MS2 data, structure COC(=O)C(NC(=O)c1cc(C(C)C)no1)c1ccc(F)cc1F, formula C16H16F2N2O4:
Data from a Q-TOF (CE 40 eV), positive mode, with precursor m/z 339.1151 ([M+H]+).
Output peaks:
68.0136: 12% "C3H2NO+"
109.0456: 4%
127.0361: 17% "C7H5F2+"
129.0513: 4% "C7H7F2+"
138.0555: 22% "C7H8NO2+"
142.0470: 6% "C7H6F2N+"
157.0467: 100% "C8H7F2O+"
185.0424: 2% "C9H7F2O2+"
